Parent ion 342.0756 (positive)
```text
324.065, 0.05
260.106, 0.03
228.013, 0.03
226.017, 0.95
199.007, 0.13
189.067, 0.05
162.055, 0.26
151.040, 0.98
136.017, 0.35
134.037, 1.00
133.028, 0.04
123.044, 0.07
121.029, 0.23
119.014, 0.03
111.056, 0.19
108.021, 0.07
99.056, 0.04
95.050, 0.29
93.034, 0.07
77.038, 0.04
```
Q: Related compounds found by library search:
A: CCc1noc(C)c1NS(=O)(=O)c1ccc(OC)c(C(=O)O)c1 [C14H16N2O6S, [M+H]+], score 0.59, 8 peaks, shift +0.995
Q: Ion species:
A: [M+H]+
Q: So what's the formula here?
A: C13H15N3O6S
Q: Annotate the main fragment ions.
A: 226.017 C9H8NO4S+; 151.040 C8H7O3+; 134.037 C3H8N3OS+; 121.029 C7H5O2+; 95.050 C6H7O+
Q: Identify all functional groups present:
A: carboxylic acid, methoxy, sulfonamide, benzene ring
Q: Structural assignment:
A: COc1cc(S(=O)(=O)NCCc2nc(C)no2)ccc1C(=O)O
Q: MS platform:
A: Bruker timsTOF Pro 2
Q: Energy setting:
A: 40 eV
Q: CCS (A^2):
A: 179.4
